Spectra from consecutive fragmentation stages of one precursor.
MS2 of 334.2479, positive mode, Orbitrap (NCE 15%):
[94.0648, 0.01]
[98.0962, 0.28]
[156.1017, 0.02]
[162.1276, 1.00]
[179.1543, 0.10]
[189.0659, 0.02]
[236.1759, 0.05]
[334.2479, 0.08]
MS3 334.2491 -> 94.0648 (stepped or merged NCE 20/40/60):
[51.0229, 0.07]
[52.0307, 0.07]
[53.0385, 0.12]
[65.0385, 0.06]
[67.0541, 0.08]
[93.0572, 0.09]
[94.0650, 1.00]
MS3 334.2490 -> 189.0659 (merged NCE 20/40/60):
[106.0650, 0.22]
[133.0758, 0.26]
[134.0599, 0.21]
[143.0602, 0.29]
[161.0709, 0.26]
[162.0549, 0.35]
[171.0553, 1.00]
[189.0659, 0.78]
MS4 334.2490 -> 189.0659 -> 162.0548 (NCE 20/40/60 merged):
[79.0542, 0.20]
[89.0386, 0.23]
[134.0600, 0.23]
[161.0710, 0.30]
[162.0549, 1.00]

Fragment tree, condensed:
C19H32N3O2+ -(C13H24N2O2)-> C6H8N+
C19H32N3O2+ -(C9H23N)-> C10H9N2O2+ -(CHN)-> C9H8NO2+
1. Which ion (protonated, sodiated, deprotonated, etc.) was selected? [M+H]+
2. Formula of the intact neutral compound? C19H31N3O2
3. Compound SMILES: Cn1cccc1C1CCCCCN1C(=O)CNC(=O)CC(C)(C)C
